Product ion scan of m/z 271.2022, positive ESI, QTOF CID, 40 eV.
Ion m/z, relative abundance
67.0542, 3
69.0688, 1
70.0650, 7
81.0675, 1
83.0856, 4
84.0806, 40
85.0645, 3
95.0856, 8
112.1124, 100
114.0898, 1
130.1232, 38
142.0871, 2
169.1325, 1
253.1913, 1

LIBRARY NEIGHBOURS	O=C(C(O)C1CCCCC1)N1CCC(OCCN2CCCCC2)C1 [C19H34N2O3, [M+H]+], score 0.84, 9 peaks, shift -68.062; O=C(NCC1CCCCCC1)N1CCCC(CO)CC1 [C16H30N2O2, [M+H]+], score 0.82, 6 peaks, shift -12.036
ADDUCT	[M+H]+
FORMULA	C14H26N2O3
GROUPS	amide, alcohol, piperidine
SMILES	C(=O)(CNC(=O)C(C)(C)C)N1CCCCC1CCO
